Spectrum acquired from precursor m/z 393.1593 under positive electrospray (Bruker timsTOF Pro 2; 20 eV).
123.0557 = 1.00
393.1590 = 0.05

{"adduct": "[M+H]+", "neutral_mass": "392.1518", "formula": "C18H24N4O4S", "smiles": "CCOc1ccc(S(=O)(=O)N2CCN(C(=O)c3cnn(C)c3C)CC2)cc1"}
